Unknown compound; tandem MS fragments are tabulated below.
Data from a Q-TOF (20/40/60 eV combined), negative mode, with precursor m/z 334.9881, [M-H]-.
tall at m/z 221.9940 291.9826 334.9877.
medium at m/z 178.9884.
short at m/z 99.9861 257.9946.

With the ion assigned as [M-H]-, the free molecule has mass 334.9881 + 1.0073 = 335.9954.
formula_candidates=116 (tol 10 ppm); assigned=C12H8ClF3N2O2S; error=+2.0 ppm; rdbe=8
Fragment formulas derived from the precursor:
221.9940 C8H4ClF3NO-, loss of C4H3NOS
178.9884 C7H3ClF3-, loss of C5H4N2O2S
The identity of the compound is O=C(NCc1csc(=O)[nH]1)c1ccc(Cl)cc1C(F)(F)F, formula C12H8ClF3N2O2S.
